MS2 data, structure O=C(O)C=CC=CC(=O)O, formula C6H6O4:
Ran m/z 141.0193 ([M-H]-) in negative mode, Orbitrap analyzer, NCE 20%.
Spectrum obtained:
m/z (Th),abundance
44.9977,7
69.0341,6
85.0290,9
97.0290,100
141.0188,6
